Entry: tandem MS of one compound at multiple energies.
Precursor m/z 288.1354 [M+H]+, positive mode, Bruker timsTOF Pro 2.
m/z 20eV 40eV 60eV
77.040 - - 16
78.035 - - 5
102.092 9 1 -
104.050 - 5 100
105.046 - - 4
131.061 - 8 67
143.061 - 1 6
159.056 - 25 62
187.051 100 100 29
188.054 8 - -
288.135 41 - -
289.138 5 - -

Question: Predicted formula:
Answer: C15H17N3O3
Question: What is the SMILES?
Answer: COC1(C)CN(C(=O)c2cnc3nc(C)ccc3c2O)C1
Question: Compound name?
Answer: 3-(3-methoxy-3-methylazetidine-1-carbonyl)-7-methyl-1,8-naphthyridin-4-ol
